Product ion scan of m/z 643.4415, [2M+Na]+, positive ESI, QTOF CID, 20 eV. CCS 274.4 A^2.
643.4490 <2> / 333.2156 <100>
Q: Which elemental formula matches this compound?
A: C17H30N2O3
Q: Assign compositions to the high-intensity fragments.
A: 333.2156 C17H30N2NaO3+
